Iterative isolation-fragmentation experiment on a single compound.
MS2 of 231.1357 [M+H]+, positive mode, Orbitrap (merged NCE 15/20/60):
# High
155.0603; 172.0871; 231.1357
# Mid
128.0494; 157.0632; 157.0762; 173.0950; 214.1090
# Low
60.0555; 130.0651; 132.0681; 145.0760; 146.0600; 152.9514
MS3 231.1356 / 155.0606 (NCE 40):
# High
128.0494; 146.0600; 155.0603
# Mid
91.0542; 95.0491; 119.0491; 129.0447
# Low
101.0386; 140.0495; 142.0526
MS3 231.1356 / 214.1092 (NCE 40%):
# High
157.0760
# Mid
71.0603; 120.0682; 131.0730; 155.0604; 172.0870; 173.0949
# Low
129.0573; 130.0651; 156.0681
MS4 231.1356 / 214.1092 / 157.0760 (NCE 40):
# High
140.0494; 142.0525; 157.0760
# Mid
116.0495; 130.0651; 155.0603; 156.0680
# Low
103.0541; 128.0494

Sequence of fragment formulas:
C11H15N6+, minus CH8N4 gives C10H7N2+
C11H15N6+, minus H3N gives C11H12N5+, minus CH3N3 gives C10H9N2+
Question: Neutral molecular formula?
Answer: C11H14N6
Question: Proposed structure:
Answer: N=C(N)c1cccc2c1CCC2=NN=C(N)N
Question: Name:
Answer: Sardomozide
